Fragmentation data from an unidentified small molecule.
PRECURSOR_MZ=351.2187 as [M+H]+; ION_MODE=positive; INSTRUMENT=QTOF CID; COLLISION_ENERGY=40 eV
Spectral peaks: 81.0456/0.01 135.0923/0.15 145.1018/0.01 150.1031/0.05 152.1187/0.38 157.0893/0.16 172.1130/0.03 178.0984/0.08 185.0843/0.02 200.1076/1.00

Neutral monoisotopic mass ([M+H]+): 351.2187 - 1.0073 = 350.2114 Da
Candidates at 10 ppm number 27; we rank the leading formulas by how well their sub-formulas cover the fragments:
C18H27FN4O2 -1.1 ppm, 99%
C21H26N4O +2.2 ppm, 99%
C18H30N4OS -7.4 ppm, 99%
C11H24F2N10O +3.3 ppm, 95%
Equal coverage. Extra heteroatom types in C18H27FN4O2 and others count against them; C21H26N4O stands (+2.2 ppm, RDBE 11).
Main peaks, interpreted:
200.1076 C13H14NO+, loss of C8H13N3
178.0984 C9H12N3O+, loss of C12H15N
157.0893 C11H11N+, loss of C10H16N3O
152.1187 C8H14N3+, loss of C13H13NO
135.0923 C8H11N2+, loss of C13H16N2O
Here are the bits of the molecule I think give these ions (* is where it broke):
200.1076 *C(=O)c1cc2ccc(C(C)(C)C)cc2[nH]1
178.0984 *C(=O)N1CCC(c2ccn[nH]2)CC1
152.1187 *N1CCC(c2ccn[nH]2)CC1
135.0923 *CCC(CC*)c1ccn[nH]1
The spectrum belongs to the C21H26N4O compound CC(C)(C)c1ccc2cc(C(=O)N3CCC(c4ccn[nH]4)CC3)[nH]c2c1.
